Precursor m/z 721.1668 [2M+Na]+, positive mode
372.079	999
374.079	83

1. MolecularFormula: C19H15N3O2S
2. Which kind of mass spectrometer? Bruker timsTOF Pro 2
3. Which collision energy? stepped 20/40/60 eV
4. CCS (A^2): 261.7
